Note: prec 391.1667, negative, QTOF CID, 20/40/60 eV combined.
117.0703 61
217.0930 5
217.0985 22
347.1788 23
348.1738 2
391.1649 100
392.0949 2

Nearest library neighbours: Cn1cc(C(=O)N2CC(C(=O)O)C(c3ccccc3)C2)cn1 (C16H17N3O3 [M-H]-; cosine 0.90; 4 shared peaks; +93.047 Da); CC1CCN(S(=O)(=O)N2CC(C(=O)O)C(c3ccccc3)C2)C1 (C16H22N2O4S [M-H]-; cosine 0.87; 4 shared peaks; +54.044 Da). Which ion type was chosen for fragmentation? [M-H]-. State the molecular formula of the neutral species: C23H24N2O4. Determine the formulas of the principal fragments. 347.1788 C22H23N2O2-; 217.0985 C12H13N2O2-; 217.0930 C16H11N-; 117.0703 C9H9-. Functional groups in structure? carboxylic acid, amide, benzene ring, pyrrolidine. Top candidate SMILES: c1(C(=O)N2CC(C(=O)O)C(c3ccccc3)C2)ccc2c(c1)CCN2C(=O)CC.
